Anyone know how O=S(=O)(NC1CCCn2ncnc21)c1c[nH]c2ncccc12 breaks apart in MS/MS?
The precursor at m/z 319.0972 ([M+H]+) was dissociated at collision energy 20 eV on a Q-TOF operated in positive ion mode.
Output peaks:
Intense, above 30% of base peak | 122.0716	139.0982	181.0072	319.0977
Faint, below 5% | 119.0607	133.0401	301.0880
